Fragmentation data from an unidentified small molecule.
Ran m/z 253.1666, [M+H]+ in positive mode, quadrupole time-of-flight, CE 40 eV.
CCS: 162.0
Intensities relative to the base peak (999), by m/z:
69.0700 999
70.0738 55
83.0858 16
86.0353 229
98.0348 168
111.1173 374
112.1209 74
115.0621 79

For [M+H]+ the neutral molecule weighs 253.1666 - 1.0073 = 252.1593.
My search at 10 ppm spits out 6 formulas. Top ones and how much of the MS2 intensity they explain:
C9H21FN4O3 -1.8 ppm, 70%
C12H20N4O2 +2.8 ppm, 94%
C10H25N2O3P -3.8 ppm, 94%
Parsimony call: C12H20N4O2 (+2.8 ppm, RDBE 5) beats C10H25N2O3P, which covers the fragments equally but needs more heteroatom kinds.
Formulas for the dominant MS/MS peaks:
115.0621 C3H7N4O+, loss of C9H14O
111.1173 C8H15+, loss of C4H6N4O2
98.0348 C3H4N3O+, loss of C9H17NO
86.0353 C2H4N3O+, loss of C10H17NO
69.0700 C5H9+, loss of C7H12N4O2
Substructures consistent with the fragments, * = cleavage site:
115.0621 *NCc1nnc(N)o1
111.1173 *C1(C)CCCCCC1
98.0348 *Cc1nnc(N)o1
86.0353 *c1nnc(N)o1
Our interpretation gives N-[(5-amino-1,3,4-oxadiazol-2-yl)methyl]-1-methylcycloheptane-1-carboxamide (C12H20N4O2): CC1(C(=O)NCc2nnc(N)o2)CCCCCC1
